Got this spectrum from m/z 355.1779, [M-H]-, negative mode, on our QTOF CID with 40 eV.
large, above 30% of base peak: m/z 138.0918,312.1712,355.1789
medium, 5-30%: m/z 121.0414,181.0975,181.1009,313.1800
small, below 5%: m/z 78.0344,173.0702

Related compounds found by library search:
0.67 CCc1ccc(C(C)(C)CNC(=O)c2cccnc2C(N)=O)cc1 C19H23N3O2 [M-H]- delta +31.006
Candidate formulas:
C19H24N4O3 (+0.9 ppm), C12H30ClN6O2P (-1.3 ppm), C19H32O2S2 (+2.3 ppm), C15H32O7S (-4.8 ppm); 52 CHNOPSFCl formulas within 10 ppm
Give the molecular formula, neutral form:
C19H24N4O3
Report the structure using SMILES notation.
O=C(c1ccncc1)N1CCC(N2C(=O)NC3(CCCCCC3)C2=O)C1
